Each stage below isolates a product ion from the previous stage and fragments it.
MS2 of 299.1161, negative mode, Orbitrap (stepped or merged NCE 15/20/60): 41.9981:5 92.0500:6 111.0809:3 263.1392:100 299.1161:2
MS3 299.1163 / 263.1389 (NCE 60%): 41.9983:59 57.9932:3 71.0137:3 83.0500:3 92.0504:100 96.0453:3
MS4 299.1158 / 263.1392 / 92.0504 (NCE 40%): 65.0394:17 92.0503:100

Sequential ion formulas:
C14H20ClN2O3-, minus ClH gives C14H19N2O3-, minus C8H13NO3 gives C6H6N-
Adduct: [M+Cl]-
Formula: C14H20N2O3
Smiles: O=C(CCCCCCC(=O)Nc1ccccc1)NO
Name: Vorinostat
Reported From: Humicola fuscoatra
